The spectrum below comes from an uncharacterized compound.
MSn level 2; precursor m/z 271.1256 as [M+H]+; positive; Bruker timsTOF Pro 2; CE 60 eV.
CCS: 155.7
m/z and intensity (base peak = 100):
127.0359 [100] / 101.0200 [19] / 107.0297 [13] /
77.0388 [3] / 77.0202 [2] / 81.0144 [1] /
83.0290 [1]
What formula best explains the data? C13H16F2N2O2. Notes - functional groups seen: amide, alcohol, tertiary amine, benzene ring, piperidine, aryl fluoride. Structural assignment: NC(=O)C1(O)CCCN(Cc2ccc(F)cc2F)C1.
